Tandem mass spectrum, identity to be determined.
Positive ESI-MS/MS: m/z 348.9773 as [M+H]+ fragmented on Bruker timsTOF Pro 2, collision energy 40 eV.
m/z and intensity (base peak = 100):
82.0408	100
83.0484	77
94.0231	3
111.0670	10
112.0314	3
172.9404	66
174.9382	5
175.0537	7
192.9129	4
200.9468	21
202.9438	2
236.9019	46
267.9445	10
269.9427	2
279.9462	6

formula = C10H10BrFN4O2S
smiles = c1(CN(C)S(=O)(=O)c2cc(F)ccc2Br)nnc[nH]1
